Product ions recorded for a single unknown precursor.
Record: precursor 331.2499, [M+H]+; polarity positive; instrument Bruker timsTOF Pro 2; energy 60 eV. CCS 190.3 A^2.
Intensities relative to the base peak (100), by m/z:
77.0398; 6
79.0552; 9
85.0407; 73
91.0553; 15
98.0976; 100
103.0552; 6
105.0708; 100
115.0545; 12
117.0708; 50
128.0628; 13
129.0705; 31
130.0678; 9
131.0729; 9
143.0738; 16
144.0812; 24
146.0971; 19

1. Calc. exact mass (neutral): 330.2420
2. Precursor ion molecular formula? C19H31N4O+
3. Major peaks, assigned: 105.0708 C8H9+; 98.0976 C6H12N+; 85.0407 C3H5N2O+
4. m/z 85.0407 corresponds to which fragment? C3H5N2O+
5. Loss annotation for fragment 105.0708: C11H22N4O
6. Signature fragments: 91.0553 = benzyl/tropylium
7. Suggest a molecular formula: C19H30N4O
8. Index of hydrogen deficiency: 7
9. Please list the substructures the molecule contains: secondary amine; tertiary amine; urea; benzene ring; piperidine
10. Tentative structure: C1CN(C(=O)NCC2Cc3ccccc3CN2)CCC1CN(C)C
11. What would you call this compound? 4-[(dimethylamino)methyl]-N-[(1,2,3,4-tetrahydroisoquinolin-3-yl)methyl]piperidine-1-carboxamide
